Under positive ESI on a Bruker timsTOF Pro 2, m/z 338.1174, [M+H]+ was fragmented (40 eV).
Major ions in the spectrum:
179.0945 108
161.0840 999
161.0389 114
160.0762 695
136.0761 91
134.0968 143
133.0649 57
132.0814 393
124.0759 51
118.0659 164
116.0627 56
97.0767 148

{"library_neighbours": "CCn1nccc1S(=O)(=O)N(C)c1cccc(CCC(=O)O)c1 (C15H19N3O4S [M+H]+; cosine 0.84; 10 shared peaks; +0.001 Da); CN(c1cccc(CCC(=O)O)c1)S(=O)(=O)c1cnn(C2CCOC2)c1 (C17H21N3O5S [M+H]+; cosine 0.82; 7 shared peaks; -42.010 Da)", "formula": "C15H19N3O4S", "smiles": "Cc1cnn(C)c1S(=O)(=O)N(C)c1cccc(CCC(=O)O)c1"}
